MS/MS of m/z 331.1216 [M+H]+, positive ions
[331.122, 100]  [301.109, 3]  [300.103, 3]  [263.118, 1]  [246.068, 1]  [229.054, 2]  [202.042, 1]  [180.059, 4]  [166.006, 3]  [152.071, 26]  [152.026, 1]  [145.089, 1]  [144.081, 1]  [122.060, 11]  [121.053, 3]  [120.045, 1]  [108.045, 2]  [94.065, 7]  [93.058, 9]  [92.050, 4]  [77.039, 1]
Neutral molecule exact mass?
330.1135
Candidate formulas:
C12H23FO7S (-1.6 ppm), C18H19ClN2O2 (+2.5 ppm), C16H15FN4O3 (+4.6 ppm), C12H24Cl2N2O4 (+9.1 ppm), C8H23ClN8S2 (-9.8 ppm); 69 CHNOPSFCl formulas within 10 ppm
Deduce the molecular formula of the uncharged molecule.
C18H19ClN2O2
Structure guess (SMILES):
c1c(COC)cncc1C(=O)N1CCCCc2cc(Cl)ccc21
Known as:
7-chloro-1-[5-(methoxymethyl)pyridine-3-carbonyl]-2,3,4,5-tetrahydro-1H-1-benzazepine
Instrument:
Bruker timsTOF Pro 2
Which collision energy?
stepped 20/40/60 eV
